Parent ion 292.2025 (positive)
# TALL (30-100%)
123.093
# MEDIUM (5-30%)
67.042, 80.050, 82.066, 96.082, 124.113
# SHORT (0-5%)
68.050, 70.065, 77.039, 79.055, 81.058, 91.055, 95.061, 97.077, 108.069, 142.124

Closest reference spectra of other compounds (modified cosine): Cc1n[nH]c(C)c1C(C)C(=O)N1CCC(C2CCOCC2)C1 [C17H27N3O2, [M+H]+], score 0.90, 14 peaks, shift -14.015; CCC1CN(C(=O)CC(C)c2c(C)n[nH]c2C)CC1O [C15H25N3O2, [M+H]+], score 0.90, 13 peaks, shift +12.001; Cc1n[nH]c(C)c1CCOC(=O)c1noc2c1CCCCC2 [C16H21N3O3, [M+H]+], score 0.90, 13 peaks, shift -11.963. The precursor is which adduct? [M+H]+. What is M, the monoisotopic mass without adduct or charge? 291.1947. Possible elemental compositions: C9H25N9S (-0.5 ppm), C16H25N3O2 (+1.9 ppm), C13H26FN3O3 (-2.0 ppm), C11H26ClN7 (+4.8 ppm); 8 CHNOPSFCl formulas within 10 ppm. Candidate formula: C16H25N3O2. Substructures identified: amide; pyrrolidine; pyrazole. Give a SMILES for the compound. Cc1n[nH]c(C)c1C(C)C(=O)N1CCCC1C1CCCO1. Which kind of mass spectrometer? Bruker timsTOF Pro 2. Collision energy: 60 eV. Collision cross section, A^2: 165.7.
